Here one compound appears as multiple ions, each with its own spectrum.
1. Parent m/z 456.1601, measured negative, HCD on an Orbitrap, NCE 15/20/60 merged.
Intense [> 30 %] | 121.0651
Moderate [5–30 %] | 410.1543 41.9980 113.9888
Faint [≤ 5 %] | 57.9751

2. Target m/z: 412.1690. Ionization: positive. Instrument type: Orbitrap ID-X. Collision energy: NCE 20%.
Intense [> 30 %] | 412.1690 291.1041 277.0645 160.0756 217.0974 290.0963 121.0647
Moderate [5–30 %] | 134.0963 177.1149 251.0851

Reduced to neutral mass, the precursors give 411.1619 from 456.1601 as [M+HCOO]-; 411.1617 from 412.1690 as [M+H]+.
Formula: C22H25N3O3S
Fragments: from the [M+H]+ precursor, 251.0851 C12H15N2O2S+; 177.1149 C11H15NO+; 160.0756 C10H10NO+; 134.0963 C9H12N+; 121.0647 C8H9O+
Smiles: Cc1cc(C)c(NC(=O)CSc2nnc(COc3c(C)cccc3C)o2)c(C)c1
Name: 2-({5-[(2,6-dimethylphenoxy)methyl]-1,3,4-oxadiazol-2-yl}sulfanyl)-N-(2,4,6-trimethylphenyl)acetamide
